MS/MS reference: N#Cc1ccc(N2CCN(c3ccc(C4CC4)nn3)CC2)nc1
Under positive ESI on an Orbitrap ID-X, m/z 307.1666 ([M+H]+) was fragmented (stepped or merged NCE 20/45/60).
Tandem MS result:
mz = [44.0493, 94.0648, 108.0678, 119.0600, 121.0392, 121.0757, 135.0914, 146.0710, 160.0867, 162.1024, 172.0867, 307.1663];
intensity = [47, 22, 26, 71, 55, 22, 36, 224, 26, 450, 124, 999];
annotation = ["C2H6N+", "", "C6H8N2+", "C7H7N2+", "", "C7H9N2+", "C8H11N2+", "C8H8N3+", "C9H10N3+", "C9H12N3+", "C10H10N3+", "C17H19N6+"]
